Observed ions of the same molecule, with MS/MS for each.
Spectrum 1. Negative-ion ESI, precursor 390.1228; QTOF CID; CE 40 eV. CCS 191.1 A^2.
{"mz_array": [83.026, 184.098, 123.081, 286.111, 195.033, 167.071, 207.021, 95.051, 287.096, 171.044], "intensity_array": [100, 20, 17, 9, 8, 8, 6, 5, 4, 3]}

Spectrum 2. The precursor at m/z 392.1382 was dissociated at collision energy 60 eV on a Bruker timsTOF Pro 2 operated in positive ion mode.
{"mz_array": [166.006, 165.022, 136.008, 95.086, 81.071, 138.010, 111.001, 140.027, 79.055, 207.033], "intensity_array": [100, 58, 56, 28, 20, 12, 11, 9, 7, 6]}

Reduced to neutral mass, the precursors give 391.1301 from 390.1228 as [M-H]-; 391.1309 from 392.1382 as [M+H]+.
Question: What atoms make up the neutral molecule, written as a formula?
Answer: C19H22ClN3O4
Question: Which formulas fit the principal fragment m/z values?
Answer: from the [M-H]- precursor, 286.111 C16H17ClN3-, 195.033 C9H8ClN2O-, 184.098 C9H14NO3-, 123.081 C8H11O-, 83.026 C3H3N2O-
Question: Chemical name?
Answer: 4-({[(4-chlorophenyl)(5-methyl-1,2,4-oxadiazol-3-yl)methyl]carbamoyl}methyl)cyclohexane-1-carboxylic acid
Question: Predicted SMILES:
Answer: c1(Cl)ccc(C(NC(=O)CC2CCC(C(=O)O)CC2)c2noc(C)n2)cc1
